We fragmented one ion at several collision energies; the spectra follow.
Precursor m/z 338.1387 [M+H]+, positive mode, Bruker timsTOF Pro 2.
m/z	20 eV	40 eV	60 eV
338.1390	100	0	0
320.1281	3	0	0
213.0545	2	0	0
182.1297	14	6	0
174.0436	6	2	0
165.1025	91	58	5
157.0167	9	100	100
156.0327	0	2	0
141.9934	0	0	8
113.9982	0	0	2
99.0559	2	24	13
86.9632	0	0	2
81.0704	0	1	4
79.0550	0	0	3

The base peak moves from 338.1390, C15H21ClN5O2+, at the lowest energy to 157.0167, C6H6ClN2O+, at the highest.
1. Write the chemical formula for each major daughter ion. 182.1297 C9H16N3O+; 165.1025 C9H13N2O+; 157.0167 C6H6ClN2O+; 99.0559 C4H7N2O+
2. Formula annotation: C15H20ClN5O2
3. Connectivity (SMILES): CCc1n[nH]c(C(=O)NC2CCC(Cc3nnc(C)o3)C2)c1Cl
